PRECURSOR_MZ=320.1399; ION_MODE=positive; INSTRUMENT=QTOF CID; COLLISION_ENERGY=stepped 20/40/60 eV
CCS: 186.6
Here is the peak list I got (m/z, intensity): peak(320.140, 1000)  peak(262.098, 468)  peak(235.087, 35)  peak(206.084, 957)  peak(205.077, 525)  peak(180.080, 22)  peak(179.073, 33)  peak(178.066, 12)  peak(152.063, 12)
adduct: [M+H]+
neutral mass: 319.1321
precursor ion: C19H18N3O2+
fragments: 262.098 C16H12N3O+; 235.087 C15H11N2O+; 206.084 C14H10N2+; 205.077 C14H9N2+
formula: C19H17N3O2
rdbe: 13
groups: amide; methoxy; benzene ring; pyridine
smiles: COC1CN(C(=O)c2cc(-c3cccnc3)nc3ccccc23)C1
name: 4-(3-methoxyazetidine-1-carbonyl)-2-(pyridin-3-yl)quinoline
